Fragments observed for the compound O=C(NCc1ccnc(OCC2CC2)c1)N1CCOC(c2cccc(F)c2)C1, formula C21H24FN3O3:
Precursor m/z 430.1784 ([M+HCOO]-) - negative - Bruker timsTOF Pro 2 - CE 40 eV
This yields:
203.0825:17 180.0824:64 178.0684:4 160.0768:7 151.0562:9 150.0722:100 148.0760:6 148.0558:2 137.0404:60 136.0566:3 124.0329:5 123.0248:8 109.0442:4 95.0296:3
